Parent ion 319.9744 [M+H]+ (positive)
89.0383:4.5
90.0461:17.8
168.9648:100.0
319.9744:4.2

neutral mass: 318.9666
formula: C14H10BrNOS
precursor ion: C14H11BrNOS+
fragments: 168.9648 C7H6Br+, 90.0461 C7H6+, 89.0383 C7H5+
groups: thioether; benzene ring; aryl bromide
smiles: Brc1ccc(CSc2nc3ccccc3o2)cc1
instrument: Orbitrap ID-X
collision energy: NCE 15/20/60 merged
